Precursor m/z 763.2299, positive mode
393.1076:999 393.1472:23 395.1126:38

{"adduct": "[2M+Na]+", "formula": "C19H19ClN4O2", "instrument": "Bruker timsTOF Pro 2", "collision_energy": "40 eV", "ccs": "256.2"}
